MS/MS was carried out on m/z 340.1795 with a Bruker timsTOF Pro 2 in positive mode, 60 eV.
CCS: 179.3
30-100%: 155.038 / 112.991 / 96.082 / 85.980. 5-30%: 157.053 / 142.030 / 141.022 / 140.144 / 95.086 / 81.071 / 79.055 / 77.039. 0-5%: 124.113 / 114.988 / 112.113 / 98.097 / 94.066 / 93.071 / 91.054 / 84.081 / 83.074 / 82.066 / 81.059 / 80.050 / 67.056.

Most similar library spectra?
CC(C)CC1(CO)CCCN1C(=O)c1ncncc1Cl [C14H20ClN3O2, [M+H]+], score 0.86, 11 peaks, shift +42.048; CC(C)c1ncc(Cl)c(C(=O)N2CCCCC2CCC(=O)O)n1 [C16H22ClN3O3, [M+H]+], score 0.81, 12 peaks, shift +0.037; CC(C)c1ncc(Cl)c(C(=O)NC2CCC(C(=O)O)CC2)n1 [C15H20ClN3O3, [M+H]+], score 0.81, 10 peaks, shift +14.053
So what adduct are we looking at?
[M+H]+
What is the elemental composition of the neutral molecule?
C17H26ClN3O2
Write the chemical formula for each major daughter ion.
155.038 C7H8ClN2+; 112.991 C4H2ClN2+; 96.082 C6H10N+; 81.071 C6H9+; 79.055 C6H7+
Give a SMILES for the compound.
CC(C)CC1(CO)CCCN1C(=O)c1nc(C(C)C)ncc1Cl
